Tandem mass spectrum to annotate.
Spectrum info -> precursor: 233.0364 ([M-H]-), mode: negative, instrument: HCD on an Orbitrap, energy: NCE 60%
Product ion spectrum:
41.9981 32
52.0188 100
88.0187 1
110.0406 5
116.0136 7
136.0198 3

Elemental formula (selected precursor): C11H6FN2O3-. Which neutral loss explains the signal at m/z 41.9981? C10H6FNO2. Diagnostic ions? 41.9981 = cyanate. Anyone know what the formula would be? C11H7FN2O3. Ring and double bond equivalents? 9. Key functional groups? carboxylic acid; benzene ring; aryl fluoride. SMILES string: c1cc(-n2nc(C(=O)O)ccc2=O)ccc1F.
